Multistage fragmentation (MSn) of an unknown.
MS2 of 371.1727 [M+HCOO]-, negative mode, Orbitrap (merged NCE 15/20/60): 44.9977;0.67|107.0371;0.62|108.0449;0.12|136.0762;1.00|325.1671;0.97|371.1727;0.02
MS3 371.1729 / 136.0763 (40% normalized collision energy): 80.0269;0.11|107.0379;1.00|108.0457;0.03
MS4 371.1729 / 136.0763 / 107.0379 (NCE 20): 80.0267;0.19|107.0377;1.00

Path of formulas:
C19H23N4O4-, minus C11H13N3O3 gives C8H10NO-, minus C2H5 gives C6H5NO-
Question: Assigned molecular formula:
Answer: C18H22N4O2
Question: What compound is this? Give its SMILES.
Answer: CCOc1cccc(NC(=O)NC2CCN(c3ccccn3)C2)c1
